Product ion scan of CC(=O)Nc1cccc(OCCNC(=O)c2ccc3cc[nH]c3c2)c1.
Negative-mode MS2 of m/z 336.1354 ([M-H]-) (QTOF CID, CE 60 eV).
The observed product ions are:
(141.0458, 100.0) C9H5N2-, (108.0454, 67.8) C6H6NO-, (155.0617, 42.4) C10H7N2-, (115.0423, 10.6) C8H5N-, (150.0561, 7.8) C8H8NO2-, (116.0509, 5.0) C8H6N-, (154.0534, 3.6) C10H6N2-, (67.0190, 2.6), (114.0354, 2.4) C8H4N-
CCS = 176.9
